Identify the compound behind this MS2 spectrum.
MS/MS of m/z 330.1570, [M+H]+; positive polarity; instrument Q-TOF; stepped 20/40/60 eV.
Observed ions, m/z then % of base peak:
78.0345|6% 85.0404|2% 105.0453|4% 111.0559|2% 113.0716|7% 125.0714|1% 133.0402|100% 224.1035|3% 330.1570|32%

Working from [M+H]+: M = 330.1570 - 1.0073 = 329.1497 Da.
There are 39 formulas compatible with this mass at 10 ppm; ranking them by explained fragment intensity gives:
C13H20FN5O4 -0.6 ppm, 100%
C14H24N3O4P -2.2 ppm, 100%
C16H19N5O3 +2.8 ppm, 100%
C11H20ClN9O +5.4 ppm, 100%
C10H20N9O2P +6.0 ppm, 100%
Fragment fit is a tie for C16H19N5O3 and C13H20FN5O4. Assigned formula C16H19N5O3 (+2.8 ppm, RDBE 10).
Reading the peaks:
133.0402 C7H5N2O+, loss of C9H15N3O2
113.0716 C5H9N2O+, loss of C11H11N3O2
105.0453 C6H5N2+, loss of C10H15N3O3
78.0345 C5H4N+, loss of C11H16N4O3
Pieces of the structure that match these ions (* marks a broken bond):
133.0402 *C(=O)c1ccc(C#N)n1C
113.0716 *Oc1cnn(CC)c1
105.0453 *c1ccc(C#N)n1C
78.0345 *c1ccc(*)n1C
Verdict: CCn1cc(OC2CN(C(=O)c3ccc(C#N)n3C)CC2O)cn1 (formula C16H19N5O3).
